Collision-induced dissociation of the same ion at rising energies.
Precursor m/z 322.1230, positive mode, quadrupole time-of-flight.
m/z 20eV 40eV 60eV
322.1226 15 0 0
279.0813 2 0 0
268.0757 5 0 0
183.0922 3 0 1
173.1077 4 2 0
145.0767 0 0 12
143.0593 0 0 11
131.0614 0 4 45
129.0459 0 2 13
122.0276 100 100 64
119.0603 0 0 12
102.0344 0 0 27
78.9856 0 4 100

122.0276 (C3H8NO2S+) rules the low-energy spectrum, and 78.9856 (CH3O2S+) rules the high-energy one.
Q: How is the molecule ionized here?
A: [M+H]+
Q: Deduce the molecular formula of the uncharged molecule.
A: C15H19N3O3S
Q: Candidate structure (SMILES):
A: CN(CC(=O)N(c1cccc(C#N)c1)C1CCC1)S(C)(=O)=O
Q: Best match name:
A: N-(3-cyanophenyl)-N-cyclobutyl-2-(N-methylmethanesulfonamido)acetamide
